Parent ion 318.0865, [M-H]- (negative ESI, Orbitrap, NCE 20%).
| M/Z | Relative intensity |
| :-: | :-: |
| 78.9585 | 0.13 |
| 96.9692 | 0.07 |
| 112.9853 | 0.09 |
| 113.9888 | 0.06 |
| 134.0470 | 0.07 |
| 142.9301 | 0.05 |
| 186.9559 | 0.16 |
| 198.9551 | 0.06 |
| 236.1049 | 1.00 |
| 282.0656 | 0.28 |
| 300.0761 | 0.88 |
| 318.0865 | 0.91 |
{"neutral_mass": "319.0950", "formula": "C9H23NO7P2", "fragments": "300.0761 C9H20NO6P2-; 282.0656 C9H18NO5P2-; 236.1049 C9H19NO4P-; 198.9551 C3H5O6P2-; 186.9559 C2H5O6P2-; 142.9301 HO5P2-; 96.9692 H2O4P-; 78.9585 O3P-", "neutral_losses": "H2O (water) to 300.0761, H4O2 (two waters) to 282.0656", "class": "Organic phosphonic acids and derivatives / Bisphosphonates", "name": "Ibandronic Acid", "smiles": "CCCCCN(C)CCC(O)(P(=O)(O)O)P(=O)(O)O"}
